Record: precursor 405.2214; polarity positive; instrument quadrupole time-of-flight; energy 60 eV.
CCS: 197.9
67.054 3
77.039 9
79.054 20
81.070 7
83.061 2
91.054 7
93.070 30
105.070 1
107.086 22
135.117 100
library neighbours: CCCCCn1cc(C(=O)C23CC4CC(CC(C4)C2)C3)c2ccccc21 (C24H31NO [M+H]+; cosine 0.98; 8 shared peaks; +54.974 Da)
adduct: [M+H]+
candidate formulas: C22H30ClFN4 (-0.4 ppm), C22H32N2O3S (+1.9 ppm), C27H29FO2 (-2.6 ppm), C21H35Cl2FN2 (-5.0 ppm), C22H29FN2O4 (+7.4 ppm); 84 CHNOPSFCl formulas within 10 ppm
formula: C22H32N2O3S
precursor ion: C22H33N2O3S+
diagnostic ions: 77.039 = phenyl
smiles: C1C2CC3CC1CC(N1CCN(S(=O)(=O)c4cc(C)ccc4OC)CC1)(C2)C3
